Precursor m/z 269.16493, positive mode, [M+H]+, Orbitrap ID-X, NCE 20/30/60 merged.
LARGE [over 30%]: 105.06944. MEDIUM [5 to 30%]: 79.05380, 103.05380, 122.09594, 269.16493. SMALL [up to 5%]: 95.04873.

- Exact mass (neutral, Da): 268.1576
- Calculated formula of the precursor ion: C17H21N2O+
- Peak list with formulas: 122.09594 C8H12N+, 105.06944 C8H9+, 79.05380 C6H7+
- Fragment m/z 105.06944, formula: C8H9+
- Loss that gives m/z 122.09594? C9H9NO
- From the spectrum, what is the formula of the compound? C17H20N2O
- What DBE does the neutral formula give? 9
- What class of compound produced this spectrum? Benzenoids > Benzene and substituted derivatives
- Substructure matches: urea, benzene ring
- Predicted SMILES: O=C(NCCc1ccccc1)NCCc1ccccc1
- What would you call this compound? 1,3-Diphenethylurea
